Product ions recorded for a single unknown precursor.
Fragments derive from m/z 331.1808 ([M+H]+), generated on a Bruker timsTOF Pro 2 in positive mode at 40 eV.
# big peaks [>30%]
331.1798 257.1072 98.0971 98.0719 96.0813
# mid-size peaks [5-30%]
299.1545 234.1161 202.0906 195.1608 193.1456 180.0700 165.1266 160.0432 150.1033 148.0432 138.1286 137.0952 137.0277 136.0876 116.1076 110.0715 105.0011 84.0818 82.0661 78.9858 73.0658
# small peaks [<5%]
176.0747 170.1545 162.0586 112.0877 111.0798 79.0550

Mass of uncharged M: 330.1726. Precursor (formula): C14H27N4O3S+. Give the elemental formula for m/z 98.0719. C4H8N3+. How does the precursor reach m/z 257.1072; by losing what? C4H10O. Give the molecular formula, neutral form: C14H26N4O3S. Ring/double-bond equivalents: 4. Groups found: methoxy; sulfonamide; piperidine. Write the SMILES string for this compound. COC(C)CS(=O)(=O)N1CCCC(Cn2nc(C)nc2C)C1. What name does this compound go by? 3-[(3,5-dimethyl-1H-1,2,4-triazol-1-yl)methyl]-1-(2-methoxypropanesulfonyl)piperidine.
